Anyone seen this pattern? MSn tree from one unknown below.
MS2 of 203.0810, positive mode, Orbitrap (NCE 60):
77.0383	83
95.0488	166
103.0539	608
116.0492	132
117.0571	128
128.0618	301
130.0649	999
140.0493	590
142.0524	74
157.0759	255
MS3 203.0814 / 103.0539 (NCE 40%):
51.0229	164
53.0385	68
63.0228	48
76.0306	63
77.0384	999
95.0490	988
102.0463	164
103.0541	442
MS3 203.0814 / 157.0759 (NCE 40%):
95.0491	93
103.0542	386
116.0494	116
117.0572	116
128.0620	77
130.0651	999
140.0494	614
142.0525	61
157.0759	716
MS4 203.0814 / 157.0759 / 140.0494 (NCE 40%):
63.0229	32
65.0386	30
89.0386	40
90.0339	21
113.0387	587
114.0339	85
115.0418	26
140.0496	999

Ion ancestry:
C11H11N2O2+, minus CH2O2 gives C10H9N2+, minus H3N gives C10H6N+
Adduct: [M+H]+. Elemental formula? C11H10N2O2. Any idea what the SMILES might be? O=C(O)Cc1cn[nH]c1-c1ccccc1. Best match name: 3-(Phenyl)-1H-pyrazole-4-acetic acid.
